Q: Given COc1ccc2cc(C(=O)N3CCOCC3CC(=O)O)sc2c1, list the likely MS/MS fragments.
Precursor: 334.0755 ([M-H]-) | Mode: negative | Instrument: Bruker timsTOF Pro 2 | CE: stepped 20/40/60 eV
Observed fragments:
  120.0036,0.07 C7H4S-
  147.9986,0.79 C8H4OS-
  163.0222,1.00 C9H7OS-
  290.0857,0.42 C15H16NO3S-
  334.0761,0.16 C16H16NO5S-
